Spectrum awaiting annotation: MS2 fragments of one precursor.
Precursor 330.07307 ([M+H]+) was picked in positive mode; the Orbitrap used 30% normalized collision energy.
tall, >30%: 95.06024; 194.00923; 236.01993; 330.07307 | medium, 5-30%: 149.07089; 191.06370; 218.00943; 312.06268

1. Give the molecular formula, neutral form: C16H15N3OS2
2. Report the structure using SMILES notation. C(Cc1sc(C)nc1-c1cccs1)C(=O)Nc1ccccn1
